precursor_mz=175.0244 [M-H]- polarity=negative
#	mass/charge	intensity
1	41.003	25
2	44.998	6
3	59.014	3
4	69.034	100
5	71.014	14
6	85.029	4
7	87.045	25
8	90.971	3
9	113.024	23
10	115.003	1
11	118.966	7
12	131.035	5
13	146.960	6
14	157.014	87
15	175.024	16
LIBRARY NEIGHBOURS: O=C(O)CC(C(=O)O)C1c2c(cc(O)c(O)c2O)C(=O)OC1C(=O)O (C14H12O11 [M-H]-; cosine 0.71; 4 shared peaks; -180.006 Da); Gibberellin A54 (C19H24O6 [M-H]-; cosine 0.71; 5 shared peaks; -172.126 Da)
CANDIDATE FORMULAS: C6H8O6 (-2.3 ppm), C5H3F3N4 (+4.0 ppm)
FORMULA: C6H8O6
CLASS: Carboxylic acids and derivatives
SMILES: O=C(O)CC(CC(=O)O)C(=O)O
NAME: Tricarballylic acid
INSTRUMENT: Orbitrap ID-X, MSn scans merged into one pseudo-MS2
COLLISION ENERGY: merged NCE 20/30/40/60
